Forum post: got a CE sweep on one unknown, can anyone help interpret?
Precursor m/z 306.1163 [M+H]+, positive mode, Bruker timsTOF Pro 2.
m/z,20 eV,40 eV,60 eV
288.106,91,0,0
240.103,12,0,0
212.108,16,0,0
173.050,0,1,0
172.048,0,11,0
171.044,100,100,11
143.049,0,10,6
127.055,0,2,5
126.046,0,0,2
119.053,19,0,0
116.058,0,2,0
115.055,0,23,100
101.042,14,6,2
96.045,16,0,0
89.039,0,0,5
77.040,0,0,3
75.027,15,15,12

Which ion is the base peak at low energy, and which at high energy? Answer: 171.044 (C11H7O2+) and 115.055 (C9H7+), respectively.
formula	C16H19NO3S
smiles	CSC(CO)C(C)NC(=O)c1occc1-c1ccccc1
